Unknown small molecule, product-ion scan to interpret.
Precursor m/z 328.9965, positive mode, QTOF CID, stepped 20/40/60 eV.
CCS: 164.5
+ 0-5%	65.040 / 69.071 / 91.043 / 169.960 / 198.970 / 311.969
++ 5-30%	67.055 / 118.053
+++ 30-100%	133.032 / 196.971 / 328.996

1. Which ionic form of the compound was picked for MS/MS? [M+H]+
2. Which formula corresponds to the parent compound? C12H13BrN2O2S
3. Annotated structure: N#Cc1cc(Br)ccc1NC1CCCS(=O)(=O)C1
4. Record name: 5-bromo-2-[(1,1-dioxo-1lambda6-thian-3-yl)amino]benzonitrile
